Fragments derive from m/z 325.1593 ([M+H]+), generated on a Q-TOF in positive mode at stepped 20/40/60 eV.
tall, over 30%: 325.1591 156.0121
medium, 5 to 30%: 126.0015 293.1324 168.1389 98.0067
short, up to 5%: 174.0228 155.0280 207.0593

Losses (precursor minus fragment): CH4O (methanol) to 293.1324. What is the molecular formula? C16H24N2O3S. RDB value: 6. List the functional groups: amide, methoxy, piperidine, thiazole. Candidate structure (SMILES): COCc1nc(C(=O)N2CCC(C3CCCOC3)CC2)cs1.
